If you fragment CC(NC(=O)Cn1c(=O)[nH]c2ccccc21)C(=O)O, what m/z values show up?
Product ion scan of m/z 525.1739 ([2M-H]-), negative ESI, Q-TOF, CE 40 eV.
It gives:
88.0414 [17] C3H6NO2-, 145.0429 [5], 173.0357 [100] C9H5N2O2-, 262.0836 [55] C12H12N3O4-
